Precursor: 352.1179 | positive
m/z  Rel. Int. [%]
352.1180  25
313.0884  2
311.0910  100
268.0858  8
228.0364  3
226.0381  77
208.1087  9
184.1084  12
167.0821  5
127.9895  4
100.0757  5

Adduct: [M+H]+
Candidate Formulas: C15H18ClN5O3 (+2.3 ppm), C14H22ClNO7 (+6.1 ppm), C11H22N5O4PS (-6.8 ppm), C18H14FN5O2 (-7.2 ppm); 90 CHNOPSFCl formulas within 10 ppm
Formula: C15H18ClN5O3
Rdbe: 9
Groups: amide; tertiary amine; morpholine; aryl chloride
Smiles: Cc1noc(C2COCCN2C2CN(C(=O)c3cc(Cl)c[nH]3)C2)n1
Instrument: Bruker timsTOF Pro 2
Collision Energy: 20 eV
Ccs: 183.3
